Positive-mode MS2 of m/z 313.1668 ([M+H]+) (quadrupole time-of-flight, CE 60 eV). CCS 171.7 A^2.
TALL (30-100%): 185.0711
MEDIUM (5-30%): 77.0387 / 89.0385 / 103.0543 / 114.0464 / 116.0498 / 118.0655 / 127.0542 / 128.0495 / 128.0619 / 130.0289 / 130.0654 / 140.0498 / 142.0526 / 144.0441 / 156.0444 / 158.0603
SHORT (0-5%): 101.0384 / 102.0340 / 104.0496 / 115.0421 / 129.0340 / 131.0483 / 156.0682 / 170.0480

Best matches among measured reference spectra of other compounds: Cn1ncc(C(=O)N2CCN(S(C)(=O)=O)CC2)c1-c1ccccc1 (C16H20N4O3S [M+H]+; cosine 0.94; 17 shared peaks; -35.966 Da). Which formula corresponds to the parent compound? C17H20N4O2. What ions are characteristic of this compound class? 77.0387 = phenyl. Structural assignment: Cn1ncc(C(=O)N2CCCC(C(N)=O)C2)c1-c1ccccc1.
